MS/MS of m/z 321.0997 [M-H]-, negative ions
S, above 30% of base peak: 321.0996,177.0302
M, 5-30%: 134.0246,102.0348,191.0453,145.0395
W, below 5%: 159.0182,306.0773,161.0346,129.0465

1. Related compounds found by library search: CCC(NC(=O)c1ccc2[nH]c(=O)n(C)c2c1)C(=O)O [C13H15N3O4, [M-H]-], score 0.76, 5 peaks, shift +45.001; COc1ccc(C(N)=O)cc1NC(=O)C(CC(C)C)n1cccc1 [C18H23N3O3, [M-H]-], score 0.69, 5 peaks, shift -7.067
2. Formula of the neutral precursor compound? C17H14N4O3
3. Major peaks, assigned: 177.0302 C8H5N2O3-, 134.0246 C7H4NO2-, 102.0348 C7H4N-
4. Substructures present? amide, methoxy, benzene ring
5. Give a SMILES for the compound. COc1cc(C(N)=O)ccc1NC(=O)c1cnc2ccccc2n1
6. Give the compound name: N-(4-carbamoyl-2-methoxyphenyl)quinoxaline-2-carboxamide
7. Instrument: Bruker timsTOF Pro 2
8. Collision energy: stepped 20/40/60 eV
9. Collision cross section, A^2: 179.5
